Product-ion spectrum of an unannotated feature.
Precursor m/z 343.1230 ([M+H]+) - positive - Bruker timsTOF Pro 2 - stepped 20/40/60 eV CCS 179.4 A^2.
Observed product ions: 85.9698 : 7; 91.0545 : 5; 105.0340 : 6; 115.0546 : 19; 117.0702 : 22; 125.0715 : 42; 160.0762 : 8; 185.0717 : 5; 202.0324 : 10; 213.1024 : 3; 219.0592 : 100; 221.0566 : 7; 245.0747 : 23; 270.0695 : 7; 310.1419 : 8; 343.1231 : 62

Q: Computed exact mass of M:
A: 342.1150
Q: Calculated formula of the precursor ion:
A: C17H19N4O2S+
Q: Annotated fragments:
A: 245.0747 C13H13N2OS+, 219.0592 C11H11N2OS+, 202.0324 C11H8NOS+, 185.0717 C11H9N2O+, 125.0715 C6H9N2O+
Q: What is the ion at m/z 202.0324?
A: C11H8NOS+
Q: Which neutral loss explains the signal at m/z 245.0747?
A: C4H6N2O
Q: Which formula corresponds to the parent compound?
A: C17H18N4O2S
Q: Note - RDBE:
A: 11
Q: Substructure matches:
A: thioether; benzene ring; pyrimidine
Q: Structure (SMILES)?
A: CCc1nnc(C(C)Sc2nc(=O)c(C)c(-c3ccccc3)[nH]2)o1
